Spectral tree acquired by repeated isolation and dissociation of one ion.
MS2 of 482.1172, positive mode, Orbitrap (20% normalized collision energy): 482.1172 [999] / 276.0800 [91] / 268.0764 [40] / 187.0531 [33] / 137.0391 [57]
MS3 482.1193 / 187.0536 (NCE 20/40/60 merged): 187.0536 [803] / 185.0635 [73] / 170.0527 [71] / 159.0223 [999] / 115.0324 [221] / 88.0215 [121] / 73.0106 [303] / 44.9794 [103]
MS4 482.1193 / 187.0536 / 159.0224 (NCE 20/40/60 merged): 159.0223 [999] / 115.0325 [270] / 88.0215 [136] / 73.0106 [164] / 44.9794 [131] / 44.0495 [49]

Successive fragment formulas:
C24H21FN3O5S+, minus C17H10FNO3 gives C7H11N2O2S+, minus C2H4 gives C5H7N2O2S+
- In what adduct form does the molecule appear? [M+H]+
- Neutral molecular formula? C24H20FN3O5S
- Suggested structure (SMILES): CCOC(=O)c1sc(N2C(=O)C(=O)C(=C(O)c3ccc(C)c(F)c3)C2c2cccnc2)nc1C
